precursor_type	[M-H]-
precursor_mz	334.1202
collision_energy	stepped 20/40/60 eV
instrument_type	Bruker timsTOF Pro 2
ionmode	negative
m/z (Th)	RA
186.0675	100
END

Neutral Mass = 335.1270
Candidate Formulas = C13H22ClF4NO2 (-0.1 ppm), C19H17N3O3 (+1.4 ppm), C9H18FN9O2S (-4.0 ppm), C13H19F2N3O5 (-5.4 ppm), C17H16F3N3O (+8.7 ppm); 59 CHNOPSFCl formulas within 10 ppm
Formula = C19H17N3O3
Rdbe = 13
Smiles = O=C(NCC(C(=O)O)c1ccccc1)c1ccc(-n2cccn2)cc1
